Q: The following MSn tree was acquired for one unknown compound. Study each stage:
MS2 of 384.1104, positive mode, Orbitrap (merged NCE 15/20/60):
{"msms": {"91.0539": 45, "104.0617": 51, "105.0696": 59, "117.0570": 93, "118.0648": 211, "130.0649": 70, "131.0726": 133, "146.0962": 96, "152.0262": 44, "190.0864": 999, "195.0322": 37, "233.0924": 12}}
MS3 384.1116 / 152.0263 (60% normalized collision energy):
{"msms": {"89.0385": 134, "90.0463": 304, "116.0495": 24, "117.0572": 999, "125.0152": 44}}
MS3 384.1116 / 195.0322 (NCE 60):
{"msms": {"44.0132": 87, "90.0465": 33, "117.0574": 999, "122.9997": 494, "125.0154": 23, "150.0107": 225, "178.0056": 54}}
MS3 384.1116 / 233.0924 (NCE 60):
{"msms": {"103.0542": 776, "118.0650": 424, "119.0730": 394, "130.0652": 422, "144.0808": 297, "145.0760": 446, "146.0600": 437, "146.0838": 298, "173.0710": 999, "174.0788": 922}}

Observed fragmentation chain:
C20H19ClN3O3+, minus C12H12N2O3 gives C8H7ClN+
C20H19ClN3O3+, minus C11H11NO2 gives C9H8ClN2O+
C20H19ClN3O3+, minus C8H6ClN gives C12H13N2O3+
Question: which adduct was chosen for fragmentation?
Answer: [M+H]+
Question: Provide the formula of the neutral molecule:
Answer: C20H18ClN3O3
Question: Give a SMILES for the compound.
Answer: CC(NC(=O)c1cc2cc(Cl)ccc2[nH]1)c1cccc(N2CCOC2=O)c1
